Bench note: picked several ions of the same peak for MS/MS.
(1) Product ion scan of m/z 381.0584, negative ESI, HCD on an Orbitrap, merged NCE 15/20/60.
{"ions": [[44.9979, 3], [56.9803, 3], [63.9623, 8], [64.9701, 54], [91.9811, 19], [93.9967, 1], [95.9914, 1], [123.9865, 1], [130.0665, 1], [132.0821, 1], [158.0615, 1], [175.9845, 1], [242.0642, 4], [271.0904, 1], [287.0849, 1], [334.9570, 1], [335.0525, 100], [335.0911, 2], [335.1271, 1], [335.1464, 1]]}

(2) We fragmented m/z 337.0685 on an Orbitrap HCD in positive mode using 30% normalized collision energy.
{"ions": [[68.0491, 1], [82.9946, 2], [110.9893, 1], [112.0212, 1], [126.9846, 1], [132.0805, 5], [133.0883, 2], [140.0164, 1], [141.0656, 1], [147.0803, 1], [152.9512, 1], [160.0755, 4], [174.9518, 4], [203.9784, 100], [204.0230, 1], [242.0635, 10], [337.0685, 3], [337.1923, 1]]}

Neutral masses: 336.0602 from 381.0584 as [M+HCOO]-, 336.0612 from 337.0685 as [M+H]+.
Formula	C15H16N2O3S2
Fragments	from the [M+H]+ precursor, 242.0635 C14H12NOS+, 203.9784 C6H6NO3S2+, 174.9518 C5H3O3S2+, 160.0755 C10H10NO+, 132.0805 C9H10N+
Smiles	CNS(=O)(=O)c1csc(C(=O)N2CCc3cccc(C)c32)c1
